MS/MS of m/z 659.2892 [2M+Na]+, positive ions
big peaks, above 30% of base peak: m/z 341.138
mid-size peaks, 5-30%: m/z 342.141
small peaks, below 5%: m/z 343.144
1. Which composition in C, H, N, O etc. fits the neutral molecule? C16H19FN4O2
2. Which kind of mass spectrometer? Bruker timsTOF Pro 2
3. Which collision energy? stepped 20/40/60 eV
4. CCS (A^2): 237.3
